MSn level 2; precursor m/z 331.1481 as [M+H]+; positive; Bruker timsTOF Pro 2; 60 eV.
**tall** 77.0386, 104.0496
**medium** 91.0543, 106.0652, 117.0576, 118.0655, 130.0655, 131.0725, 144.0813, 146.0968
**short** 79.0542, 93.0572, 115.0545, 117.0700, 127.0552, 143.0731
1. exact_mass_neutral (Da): 330.1402
2. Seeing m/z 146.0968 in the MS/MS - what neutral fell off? C8H11NO2S
3. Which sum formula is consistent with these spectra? C18H22N2O2S
4. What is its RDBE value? 9
5. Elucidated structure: CCS(=O)(=O)c1ccc(NC2CCN(c3ccccc3)C2)cc1
